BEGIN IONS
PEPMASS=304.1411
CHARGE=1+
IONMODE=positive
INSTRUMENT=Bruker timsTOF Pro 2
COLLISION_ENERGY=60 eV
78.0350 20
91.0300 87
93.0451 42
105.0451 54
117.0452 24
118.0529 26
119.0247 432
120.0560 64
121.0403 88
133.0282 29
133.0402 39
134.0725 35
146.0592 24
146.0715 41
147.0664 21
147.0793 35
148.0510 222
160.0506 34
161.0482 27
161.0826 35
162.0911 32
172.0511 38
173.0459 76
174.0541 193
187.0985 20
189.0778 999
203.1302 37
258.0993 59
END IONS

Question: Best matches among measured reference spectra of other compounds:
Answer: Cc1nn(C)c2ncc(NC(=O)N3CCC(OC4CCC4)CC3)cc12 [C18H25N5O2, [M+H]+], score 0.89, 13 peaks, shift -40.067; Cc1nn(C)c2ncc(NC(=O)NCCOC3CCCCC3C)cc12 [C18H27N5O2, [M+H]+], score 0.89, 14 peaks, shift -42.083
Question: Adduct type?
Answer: [M+H]+
Question: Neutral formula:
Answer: C14H17N5O3
Question: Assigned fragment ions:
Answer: 258.0993 C12H12N5O2+, 189.0778 C9H9N4O+, 173.0459 C8H5N4O+, 172.0511 C9H6N3O+, 161.0826 C8H9N4+, 146.0715 C8H8N3+, 121.0403 C6H5N2O+, 93.0451 C5H5N2+
Question: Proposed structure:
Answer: c1nc2c(cc1NC(=O)NC1(C)CCOC1=O)c(C)nn2C
